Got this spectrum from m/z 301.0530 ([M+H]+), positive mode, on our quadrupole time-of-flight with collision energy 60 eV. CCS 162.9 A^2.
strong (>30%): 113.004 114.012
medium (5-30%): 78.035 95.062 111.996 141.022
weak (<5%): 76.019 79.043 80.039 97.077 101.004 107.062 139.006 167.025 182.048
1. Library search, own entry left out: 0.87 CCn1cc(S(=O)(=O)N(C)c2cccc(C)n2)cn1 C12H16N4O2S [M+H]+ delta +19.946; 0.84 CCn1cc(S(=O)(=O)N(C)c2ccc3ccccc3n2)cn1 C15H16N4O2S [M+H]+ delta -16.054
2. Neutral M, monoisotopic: 300.0448
3. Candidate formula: C11H13ClN4O2S
4. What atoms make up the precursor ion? C11H14ClN4O2S+
5. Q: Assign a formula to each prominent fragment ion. 95.062 C5H7N2+; 78.035 C5H4N+
6. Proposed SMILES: Cc1nc(S(=O)(=O)N(C)c2ccc(Cl)cn2)cn1C
